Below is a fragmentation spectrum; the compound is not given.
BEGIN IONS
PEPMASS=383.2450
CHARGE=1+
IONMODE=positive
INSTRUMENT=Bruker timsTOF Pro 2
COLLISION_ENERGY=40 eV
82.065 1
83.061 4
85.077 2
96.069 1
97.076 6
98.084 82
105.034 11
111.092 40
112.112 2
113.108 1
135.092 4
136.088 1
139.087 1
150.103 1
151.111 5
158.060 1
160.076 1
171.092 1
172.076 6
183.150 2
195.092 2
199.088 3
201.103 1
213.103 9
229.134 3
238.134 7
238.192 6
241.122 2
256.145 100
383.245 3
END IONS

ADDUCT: [M+H]+
FORMULA: C22H30N4O2
SMILES: O=C(CN1CCN(Cc2cc(-c3ccccc3)on2)CC1)N1CCCCCC1
